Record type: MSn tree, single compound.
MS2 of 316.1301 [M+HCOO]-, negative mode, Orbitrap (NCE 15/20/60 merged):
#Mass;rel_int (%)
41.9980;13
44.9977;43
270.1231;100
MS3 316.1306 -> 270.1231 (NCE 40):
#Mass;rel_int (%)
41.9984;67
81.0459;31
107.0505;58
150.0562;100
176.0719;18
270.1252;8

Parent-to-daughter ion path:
C16H18N3O4- -(CH2O2)-> C15H16N3O2-
Question: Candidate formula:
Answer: C15H17N3O2
Question: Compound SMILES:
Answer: COc1cccc(C(=O)NC2CCc3nc[nH]c3C2)c1
